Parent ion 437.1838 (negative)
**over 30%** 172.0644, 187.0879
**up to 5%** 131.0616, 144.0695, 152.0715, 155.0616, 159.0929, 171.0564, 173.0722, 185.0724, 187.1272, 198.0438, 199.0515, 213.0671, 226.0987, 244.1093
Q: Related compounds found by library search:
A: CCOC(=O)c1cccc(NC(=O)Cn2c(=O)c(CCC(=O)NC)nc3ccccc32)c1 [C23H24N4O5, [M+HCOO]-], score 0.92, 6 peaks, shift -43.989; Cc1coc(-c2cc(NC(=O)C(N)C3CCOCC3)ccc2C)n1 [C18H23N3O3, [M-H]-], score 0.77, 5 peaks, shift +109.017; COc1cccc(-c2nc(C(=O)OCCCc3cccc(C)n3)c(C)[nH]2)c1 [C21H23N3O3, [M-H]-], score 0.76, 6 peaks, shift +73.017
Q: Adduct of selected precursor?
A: [M-H]-
Q: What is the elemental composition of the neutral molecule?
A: C23H26N4O5
Q: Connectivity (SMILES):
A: CCNC(=O)CCc1nc2ccccc2n(CC(=O)Nc2cc(OC)cc(OC)c2)c1=O
Q: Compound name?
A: 3-(4-{[(3,5-DIMETHOXYPHENYL)CARBAMOYL]METHYL}-3-OXO-3,4-DIHYDROQUINOXALIN-2-YL)-N-ETHYLPROPANAMIDE
Q: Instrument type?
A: Orbitrap ID-X
Q: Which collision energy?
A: NCE 60%
